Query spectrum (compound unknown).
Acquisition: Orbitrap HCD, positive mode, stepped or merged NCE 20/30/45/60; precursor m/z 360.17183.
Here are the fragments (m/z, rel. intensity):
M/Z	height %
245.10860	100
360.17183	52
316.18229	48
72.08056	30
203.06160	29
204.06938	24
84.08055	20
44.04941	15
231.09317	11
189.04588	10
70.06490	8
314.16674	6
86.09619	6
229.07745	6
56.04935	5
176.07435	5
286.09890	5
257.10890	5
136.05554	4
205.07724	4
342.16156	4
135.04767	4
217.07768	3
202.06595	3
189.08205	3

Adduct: [M+H]+
Formula: C19H22FN3O3
Smiles: C1(n2cc(C(=O)O)c(=O)c3cc(F)c(N4CCN(CC)CC4)cc32)CC1
Name: Enrofloxacin
